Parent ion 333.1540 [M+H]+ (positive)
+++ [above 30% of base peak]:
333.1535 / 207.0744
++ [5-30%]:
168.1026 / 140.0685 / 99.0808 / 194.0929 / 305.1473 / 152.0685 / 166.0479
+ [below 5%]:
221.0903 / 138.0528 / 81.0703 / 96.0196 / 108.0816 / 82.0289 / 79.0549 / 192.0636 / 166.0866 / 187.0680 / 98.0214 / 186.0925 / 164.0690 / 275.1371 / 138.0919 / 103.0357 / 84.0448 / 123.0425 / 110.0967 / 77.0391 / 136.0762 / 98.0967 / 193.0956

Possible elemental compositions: C16H23ClF2N2O (+0.1 ppm), C14H19F3N4O2 (+2.1 ppm), C19H22ClFN2 (+3.5 ppm), C13H23F3O6 (+6.2 ppm), C10H26Cl2N6O2 (-8.1 ppm); 50 CHNOPSFCl formulas within 10 ppm
Which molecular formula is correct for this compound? C14H19F3N4O2
The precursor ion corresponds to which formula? C14H20F3N4O2+
Give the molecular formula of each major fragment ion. 194.0929 C9H12N3O2+; 166.0479 C6H7F3NO+; 140.0685 C5H9F3N+; 138.0528 C5H7F3N+; 99.0808 C6H11O+
Top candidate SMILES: CCC1(Cn2cc(C(=O)N3CCCC3C(F)(F)F)nn2)COC1
What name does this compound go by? 1-[(3-ethyloxetan-3-yl)methyl]-4-[2-(trifluoromethyl)pyrrolidine-1-carbonyl]-1H-1,2,3-triazole
Instrument: Bruker timsTOF Pro 2
Which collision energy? 20/40/60 eV combined
CCS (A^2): 171.2
